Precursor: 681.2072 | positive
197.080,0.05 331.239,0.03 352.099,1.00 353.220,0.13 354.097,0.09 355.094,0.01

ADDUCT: [2M+Na]+
NEUTRAL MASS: 329.1086
FORMULA: C18H19NO3S
INSTRUMENT: Bruker timsTOF Pro 2
COLLISION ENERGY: 20/40/60 eV combined
CCS: 262.3
